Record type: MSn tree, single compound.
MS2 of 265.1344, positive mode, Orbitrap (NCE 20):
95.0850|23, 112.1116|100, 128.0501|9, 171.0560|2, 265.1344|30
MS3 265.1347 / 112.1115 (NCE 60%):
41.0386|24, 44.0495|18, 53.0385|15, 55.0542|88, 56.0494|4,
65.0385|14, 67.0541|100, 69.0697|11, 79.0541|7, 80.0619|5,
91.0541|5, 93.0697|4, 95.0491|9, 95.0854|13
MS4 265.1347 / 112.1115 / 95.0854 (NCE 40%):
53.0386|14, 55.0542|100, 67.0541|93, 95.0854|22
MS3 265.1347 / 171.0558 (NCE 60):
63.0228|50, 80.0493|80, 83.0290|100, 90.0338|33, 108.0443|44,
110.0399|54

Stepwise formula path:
C14H18FN2O2+, minus C7H4FNO2 gives C7H14N+, minus H3N gives C7H11+
C14H18FN2O2+, minus C4H11FO gives C10H7N2O+
Adduct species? [M+H]+. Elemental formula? C14H17FN2O2. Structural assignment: OC1(CNc2nc3c(F)cccc3o2)CCCCC1.
